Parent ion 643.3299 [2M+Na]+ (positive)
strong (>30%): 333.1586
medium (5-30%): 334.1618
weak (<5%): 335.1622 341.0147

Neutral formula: C16H23FN2O3. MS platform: Bruker timsTOF Pro 2. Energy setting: 40 eV. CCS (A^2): 236.5.
